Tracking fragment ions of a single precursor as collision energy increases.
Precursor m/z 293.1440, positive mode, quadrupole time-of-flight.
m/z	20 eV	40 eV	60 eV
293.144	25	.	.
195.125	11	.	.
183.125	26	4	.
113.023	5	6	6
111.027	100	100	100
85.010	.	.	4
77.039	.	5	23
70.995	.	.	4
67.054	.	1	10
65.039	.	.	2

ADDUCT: [M+H]+
FRAGMENTS: 195.125 C9H15N4O+, 183.125 C8H15N4O+, 111.027 C6H7S+
FORMULA: C14H20N4OS
SMILES: CCn1cnnc1C1CN(Cc2sccc2C)CCO1
